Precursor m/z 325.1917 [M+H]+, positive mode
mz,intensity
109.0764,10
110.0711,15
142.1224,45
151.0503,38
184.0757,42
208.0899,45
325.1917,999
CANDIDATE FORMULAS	C17H25FN2O3 (-1.5 ppm), C20H24N2O2 (+2.0 ppm), C17H28ClF3 (+3.9 ppm), C15H25ClN6 (+4.6 ppm); 14 CHNOPSFCl formulas within 5 ppm
FORMULA	C20H24N2O2
FRAGMENTS	184.0757 C12H10NO+, 142.1224 C8H16NO+
GROUPS	amide; alcohol; benzene ring; pyridine; piperidine
SMILES	CCC1(CO)CCN(C(=O)c2cncc(-c3ccccc3)c2)CC1
NAME	[4-ethyl-1-(5-phenylpyridine-3-carbonyl)piperidin-4-yl]methanol
INSTRUMENT	Orbitrap ID-X
COLLISION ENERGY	20% (normalized)
